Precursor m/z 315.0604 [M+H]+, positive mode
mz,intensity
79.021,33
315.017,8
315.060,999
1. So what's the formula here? C16H11FN2O2S
2. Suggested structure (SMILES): O=C(O)c1cccc(-c2csc(Nc3ccccc3F)n2)c1
3. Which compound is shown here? NF-kappaBeta activator 1
4. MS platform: Orbitrap ID-X
5. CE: 20% (normalized)
